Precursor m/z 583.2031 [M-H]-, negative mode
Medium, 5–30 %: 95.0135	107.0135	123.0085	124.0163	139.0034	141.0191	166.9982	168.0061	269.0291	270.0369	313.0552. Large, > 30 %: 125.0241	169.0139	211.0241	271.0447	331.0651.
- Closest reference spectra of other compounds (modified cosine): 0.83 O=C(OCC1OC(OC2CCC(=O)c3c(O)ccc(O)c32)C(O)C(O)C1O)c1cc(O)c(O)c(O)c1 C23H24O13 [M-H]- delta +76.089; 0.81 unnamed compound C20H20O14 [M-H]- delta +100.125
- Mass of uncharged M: 584.2105
- Provide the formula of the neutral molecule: C27H36O14
- Hallmark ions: 169.0139 = gallate
- Please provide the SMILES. CC(C)(O)C=C1C(=O)C(C)(C)C(=O)C(C)(C)C1(O)OC1OC(COC(=O)c2cc(O)c(O)c(O)c2)C(O)C(O)C1O
- Which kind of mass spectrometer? Orbitrap ID-X
- Which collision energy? merged NCE 20/30/60
